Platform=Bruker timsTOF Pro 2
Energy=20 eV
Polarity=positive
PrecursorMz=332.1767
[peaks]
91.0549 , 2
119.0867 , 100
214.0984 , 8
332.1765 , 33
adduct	[M+H]+
candidate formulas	C15H26ClF4N (+1.3 ppm), C21H21N3O (+2.9 ppm), C13H22F5N3O (+3.4 ppm), C13H25N5O3S (+4.9 ppm); 34 CHNOPSFCl formulas within 10 ppm
formula	C21H21N3O
smiles	CCc1ccc(CN(Cc2cccnc2)C(=O)c2ccccn2)cc1
